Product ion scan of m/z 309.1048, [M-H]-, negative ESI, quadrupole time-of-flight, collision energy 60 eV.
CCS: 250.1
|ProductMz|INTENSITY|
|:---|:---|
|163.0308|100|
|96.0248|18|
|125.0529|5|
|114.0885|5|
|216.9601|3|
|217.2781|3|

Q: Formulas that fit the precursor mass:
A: C11H20F5O2P (-0.1 ppm), C9H17F2N6O2P (+0.7 ppm), C15H16F2N2O3 (-2.7 ppm), C14H24Cl2O3 (+5.9 ppm); 45 CHNOPSFCl formulas within 10 ppm
Q: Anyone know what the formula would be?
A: C15H16F2N2O3
Q: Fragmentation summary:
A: 163.0308 C8H4FN2O-, 96.0248 C5H3FN-
Q: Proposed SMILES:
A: O=C(O)C1CC2CCCCC2N1C(=O)c1ncc(F)cc1F
Q: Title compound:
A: 1-(3,5-difluoropyridine-2-carbonyl)-octahydro-1H-indole-2-carboxylic acid
